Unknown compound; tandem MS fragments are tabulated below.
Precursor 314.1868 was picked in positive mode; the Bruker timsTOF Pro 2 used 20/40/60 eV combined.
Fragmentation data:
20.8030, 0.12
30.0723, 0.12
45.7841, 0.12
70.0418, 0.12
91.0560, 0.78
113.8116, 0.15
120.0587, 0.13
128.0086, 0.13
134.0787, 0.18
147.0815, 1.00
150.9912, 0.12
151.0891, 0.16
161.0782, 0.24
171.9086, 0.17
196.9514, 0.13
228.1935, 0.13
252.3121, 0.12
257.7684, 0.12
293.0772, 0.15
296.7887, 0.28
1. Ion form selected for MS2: [M+H]+
2. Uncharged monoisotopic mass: 313.1790
3. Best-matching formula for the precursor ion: C18H24N3O2+
4. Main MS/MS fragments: 151.0891 C8H11N2O+; 147.0815 C10H11O+; 120.0587 C8H8O+; 91.0560 C7H7+
5. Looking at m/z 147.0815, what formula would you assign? C10H11O+
6. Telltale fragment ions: 91.0560 = benzyl/tropylium
7. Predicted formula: C18H23N3O2
8. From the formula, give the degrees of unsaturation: 9
9. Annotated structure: Cc1cccc2c1OCCC2NC(=O)c1cc(C(C)C)n(C)n1
10. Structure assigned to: 1-methyl-N-[(4R)-8-methyl-3,4-dihydro-2H-1-benzopyran-4-yl]-5-(propan-2-yl)-1H-pyrazole-3-carboxamide
